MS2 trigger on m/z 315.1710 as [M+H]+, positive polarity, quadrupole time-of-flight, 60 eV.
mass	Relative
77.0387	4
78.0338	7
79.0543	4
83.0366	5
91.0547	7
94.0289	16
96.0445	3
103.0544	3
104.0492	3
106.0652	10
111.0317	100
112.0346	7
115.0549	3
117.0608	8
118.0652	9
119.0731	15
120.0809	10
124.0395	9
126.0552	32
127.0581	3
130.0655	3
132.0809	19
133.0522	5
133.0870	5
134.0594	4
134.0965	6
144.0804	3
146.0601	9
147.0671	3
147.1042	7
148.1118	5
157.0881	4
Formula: C18H22N2O3
Smiles: CCc1cccc(CC)c1NC(=O)COc1cccnc1OC
Name: N-(2,6-diethylphenyl)-2-[(2-methoxypyridin-3-yl)oxy]acetamide
